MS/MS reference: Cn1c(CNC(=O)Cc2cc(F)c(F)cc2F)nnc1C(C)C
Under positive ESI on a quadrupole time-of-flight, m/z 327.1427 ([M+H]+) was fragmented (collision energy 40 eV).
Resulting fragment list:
strong (>30%): 126.1031 138.1032 155.1296
medium (5-30%): 84.0810 111.0795 139.1024 145.0267 327.1431
Ion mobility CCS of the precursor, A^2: 173.5
